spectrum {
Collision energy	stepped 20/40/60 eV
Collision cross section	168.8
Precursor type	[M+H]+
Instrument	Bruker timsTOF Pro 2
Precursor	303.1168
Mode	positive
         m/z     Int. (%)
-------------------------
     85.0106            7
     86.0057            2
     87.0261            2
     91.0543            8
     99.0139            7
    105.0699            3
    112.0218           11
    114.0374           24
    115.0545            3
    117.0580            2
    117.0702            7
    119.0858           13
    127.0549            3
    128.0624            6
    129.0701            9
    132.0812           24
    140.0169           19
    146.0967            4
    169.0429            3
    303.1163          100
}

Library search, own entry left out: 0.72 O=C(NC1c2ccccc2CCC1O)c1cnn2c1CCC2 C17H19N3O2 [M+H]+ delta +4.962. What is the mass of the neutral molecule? 302.1089. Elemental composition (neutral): C16H18N2O2S. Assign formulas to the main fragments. 140.0169 C6H6NOS+, 132.0812 C9H10N+, 119.0858 C9H11+, 114.0374 C5H8NS+, 112.0218 C5H6NS+. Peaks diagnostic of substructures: 91.0543 = benzyl/tropylium. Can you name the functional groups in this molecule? amide; alcohol; benzene ring; thiazole. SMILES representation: CCc1ncsc1C(=O)N1CCc2ccccc2C1CO.
